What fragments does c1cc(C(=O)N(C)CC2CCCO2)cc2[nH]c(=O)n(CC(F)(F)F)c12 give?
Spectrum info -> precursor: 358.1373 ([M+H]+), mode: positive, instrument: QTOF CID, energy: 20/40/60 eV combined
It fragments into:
243.0391/100 | 358.1388/31 | 215.0433/22 | 187.0485/11 | 165.0467/6 | 167.0424/4 | 137.0518/3 | 146.0484/2
Collision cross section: 182.4
